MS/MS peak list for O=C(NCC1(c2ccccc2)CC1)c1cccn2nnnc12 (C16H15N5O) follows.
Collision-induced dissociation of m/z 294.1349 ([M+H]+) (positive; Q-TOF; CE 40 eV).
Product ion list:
{236.0821;6 | 233.0712;12 | 205.0780;10 | 146.0955;5 C10H12N+ | 136.0505;6 | 131.0851;13 C10H11+ | 129.0703;10 C10H9+ | 121.0399;49 | 117.0581;5 C8H7N+ | 116.0630;5 C9H8+ | 116.0577;6 | 115.0545;5 C9H7+ | 108.0552;4 | 105.0702;5 C8H9+ | 105.0335;15 | 103.0537;29 C8H7+ | 93.0452;100 | 91.0543;85 C7H7+ | 91.0286;20 | 77.0394;16 C6H5+}
CCS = 167.3
